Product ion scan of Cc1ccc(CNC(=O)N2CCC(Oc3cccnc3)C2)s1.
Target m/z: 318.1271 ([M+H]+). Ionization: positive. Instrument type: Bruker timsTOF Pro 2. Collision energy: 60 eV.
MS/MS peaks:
77.039 16; 78.034 17 <C5H4N+>; 78.046 12; 96.044 61 <C5H6NO+>; 111.027 100 <C6H7S+>; 120.045 41 <C7H6NO+>; 133.052 9 <C8H7NO+>; 163.049 7 <C8H7N2O2+>
CCS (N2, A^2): 164.2
